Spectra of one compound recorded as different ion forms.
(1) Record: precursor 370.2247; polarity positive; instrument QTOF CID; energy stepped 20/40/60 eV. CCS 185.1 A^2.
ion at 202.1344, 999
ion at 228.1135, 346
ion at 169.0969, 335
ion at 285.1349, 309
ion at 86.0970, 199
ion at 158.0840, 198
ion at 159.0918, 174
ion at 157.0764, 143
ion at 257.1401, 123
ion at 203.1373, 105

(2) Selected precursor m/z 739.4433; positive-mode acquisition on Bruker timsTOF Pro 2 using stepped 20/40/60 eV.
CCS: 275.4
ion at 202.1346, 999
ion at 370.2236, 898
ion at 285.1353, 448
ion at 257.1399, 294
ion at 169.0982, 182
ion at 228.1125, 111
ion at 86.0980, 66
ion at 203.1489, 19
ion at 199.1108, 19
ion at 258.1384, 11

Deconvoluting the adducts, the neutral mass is 369.2174 from 370.2247 as [M+H]+; 369.2180 from 739.4433 as [2M+H]+.
Which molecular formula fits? C20H27N5O2. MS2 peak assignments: from the [M+H]+ precursor, 285.1349 C15H17N4O2+, 228.1135 C13H14N3O+, 202.1344 C12H16N3+, 169.0969 C8H13N2O2+, 86.0970 C5H12N+. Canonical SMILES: O=C(CNC(=O)N1CCN(c2cccc3[nH]ccc23)CC1)N1CCCCC1.
